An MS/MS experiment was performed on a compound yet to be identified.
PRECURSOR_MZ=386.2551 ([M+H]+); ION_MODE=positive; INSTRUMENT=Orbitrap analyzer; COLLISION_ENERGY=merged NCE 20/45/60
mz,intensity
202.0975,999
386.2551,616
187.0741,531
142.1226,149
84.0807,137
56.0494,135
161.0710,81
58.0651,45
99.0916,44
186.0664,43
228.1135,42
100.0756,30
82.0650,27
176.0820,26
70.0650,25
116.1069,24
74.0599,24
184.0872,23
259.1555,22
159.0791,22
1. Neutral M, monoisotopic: 385.2478
2. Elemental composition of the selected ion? C21H32N5O2+
3. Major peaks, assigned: 202.0975 C11H12N3O+, 187.0741 C10H9N3O+, 142.1226 C8H16NO+
4. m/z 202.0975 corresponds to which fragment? C11H12N3O+
5. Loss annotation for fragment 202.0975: C10H20N2O
6. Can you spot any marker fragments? 100.0756 = methylene-morpholinium
7. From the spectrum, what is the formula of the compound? C21H31N5O2
8. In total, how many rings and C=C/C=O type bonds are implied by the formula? 9
9. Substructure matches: methoxy; tertiary amine; aniline nitrogen; benzene ring; piperazine; morpholine; pyrimidine
10. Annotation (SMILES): COc1cccc2ncnc(N3CCN(CC4CN(C(C)C)CCO4)CC3)c12
